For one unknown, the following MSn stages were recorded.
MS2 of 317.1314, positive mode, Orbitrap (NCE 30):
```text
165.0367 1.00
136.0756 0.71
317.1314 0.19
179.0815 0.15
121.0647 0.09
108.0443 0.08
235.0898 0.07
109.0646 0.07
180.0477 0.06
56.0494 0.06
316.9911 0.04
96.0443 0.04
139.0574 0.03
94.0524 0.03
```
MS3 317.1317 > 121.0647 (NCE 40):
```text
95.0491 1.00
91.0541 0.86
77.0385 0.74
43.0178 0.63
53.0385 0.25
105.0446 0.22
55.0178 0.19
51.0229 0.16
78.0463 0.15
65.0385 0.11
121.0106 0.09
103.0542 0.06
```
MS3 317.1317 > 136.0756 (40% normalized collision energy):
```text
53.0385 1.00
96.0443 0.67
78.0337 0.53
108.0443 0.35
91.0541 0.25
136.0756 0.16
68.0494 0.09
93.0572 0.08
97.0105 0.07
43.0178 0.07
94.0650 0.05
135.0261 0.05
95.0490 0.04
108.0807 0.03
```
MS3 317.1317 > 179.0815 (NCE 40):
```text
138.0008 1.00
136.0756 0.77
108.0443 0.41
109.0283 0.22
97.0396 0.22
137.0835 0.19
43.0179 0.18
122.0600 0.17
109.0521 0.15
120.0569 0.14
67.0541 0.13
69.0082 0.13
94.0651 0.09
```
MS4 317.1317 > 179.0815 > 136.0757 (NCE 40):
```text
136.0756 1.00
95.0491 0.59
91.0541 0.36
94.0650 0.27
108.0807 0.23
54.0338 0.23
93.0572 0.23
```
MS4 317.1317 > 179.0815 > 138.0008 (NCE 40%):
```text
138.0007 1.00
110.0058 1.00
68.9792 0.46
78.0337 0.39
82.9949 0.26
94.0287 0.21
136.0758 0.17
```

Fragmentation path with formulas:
C17H21N2O2S+ -(C9H12N2OS)-> C8H9O+
C17H21N2O2S+ -(C9H11NOS)-> C8H10NO+
C17H21N2O2S+ -(C8H10S)-> C9H11N2O2+ -(CHNO)-> C8H10NO+
Adduct: [M+H]+
Formula: C17H20N2O2S
Smiles: CCC(=NNC(=O)c1csc2c1CCCC2)c1ccc(C)o1
